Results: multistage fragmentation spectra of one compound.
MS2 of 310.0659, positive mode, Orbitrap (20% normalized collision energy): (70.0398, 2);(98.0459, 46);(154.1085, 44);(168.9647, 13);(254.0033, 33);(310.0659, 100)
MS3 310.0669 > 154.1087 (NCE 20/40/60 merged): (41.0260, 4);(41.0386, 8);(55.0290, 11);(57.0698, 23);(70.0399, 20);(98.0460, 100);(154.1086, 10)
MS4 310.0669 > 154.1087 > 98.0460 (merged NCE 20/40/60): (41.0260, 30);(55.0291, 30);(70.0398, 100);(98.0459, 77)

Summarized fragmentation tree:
C12H17BrN5+ -(C6H5Br)-> C6H12N5+ -(C4H8)-> C2H4N5+
So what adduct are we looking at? [M+H]+
From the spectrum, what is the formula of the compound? C12H16BrN5
Proposed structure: CCCCn1nnc(NCc2ccc(Br)cc2)n1
